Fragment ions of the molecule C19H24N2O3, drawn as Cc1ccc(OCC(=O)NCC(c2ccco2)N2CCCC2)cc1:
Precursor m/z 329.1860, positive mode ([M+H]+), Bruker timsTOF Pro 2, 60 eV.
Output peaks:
high [30-100%]: 91.055 [C7H7+] | mid [5-30%]: 77.039 [C6H5+], 79.055 [C6H7+], 93.070 [C7H9+], 94.066 [C6H8N+], 104.050 [C7H6N+], 107.049 [C7H7O+], 121.065 [C8H9O+], 122.061 [C7H8NO+] | low [0-5%]: 81.034 [C5H5O+], 93.057 [C6H7N+], 95.049 [C6H7O+], 105.057 [C7H7N+]
Collision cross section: 183.3
